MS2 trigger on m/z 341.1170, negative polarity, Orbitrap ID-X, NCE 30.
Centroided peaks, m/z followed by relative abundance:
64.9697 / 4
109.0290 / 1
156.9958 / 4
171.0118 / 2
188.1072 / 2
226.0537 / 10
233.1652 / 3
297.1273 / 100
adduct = [M-H]-
neutral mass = 342.1249
precursor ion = C15H21N2O5S-
formula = C15H22N2O5S
smiles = COc1ccc(C(=O)O)c(S(=O)(=O)NCC2CC(N(C)C)C2)c1
